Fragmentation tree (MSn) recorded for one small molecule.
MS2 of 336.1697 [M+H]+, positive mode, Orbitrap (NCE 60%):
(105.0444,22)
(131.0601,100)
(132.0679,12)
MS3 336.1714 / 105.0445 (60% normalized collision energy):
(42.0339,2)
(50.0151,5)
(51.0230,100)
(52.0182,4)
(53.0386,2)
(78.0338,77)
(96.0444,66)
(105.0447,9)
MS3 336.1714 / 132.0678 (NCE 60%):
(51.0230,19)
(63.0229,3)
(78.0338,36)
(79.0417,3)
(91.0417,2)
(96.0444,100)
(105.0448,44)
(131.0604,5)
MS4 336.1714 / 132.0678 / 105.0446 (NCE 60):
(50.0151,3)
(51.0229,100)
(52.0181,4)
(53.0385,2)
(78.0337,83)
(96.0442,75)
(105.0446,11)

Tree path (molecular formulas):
C20H22N3O2+, minus C12H14NO2 gives C8H8N2+, minus C2H3 gives C6H5N2+
FORMULA: C20H21N3O2
SMILES: O=C(Nc1cccc(OCc2cn3ccccc3n2)c1)C1CCCC1
